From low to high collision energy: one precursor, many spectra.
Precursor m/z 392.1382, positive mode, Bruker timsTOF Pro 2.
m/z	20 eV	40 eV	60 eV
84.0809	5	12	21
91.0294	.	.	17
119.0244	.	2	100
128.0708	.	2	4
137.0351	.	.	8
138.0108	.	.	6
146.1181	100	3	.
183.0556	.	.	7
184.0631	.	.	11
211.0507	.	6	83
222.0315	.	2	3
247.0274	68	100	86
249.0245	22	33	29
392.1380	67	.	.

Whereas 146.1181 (C7H16NO2+) is the most intense fragment under gentle conditions, 119.0244 (C6H3N2O+) prevails under harsh ones.
adduct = [M+H]+
formula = C19H22ClN3O4
smiles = O=C(Nc1ccnc(Oc2ccccc2Cl)c1)N1CCCC(OCCO)C1
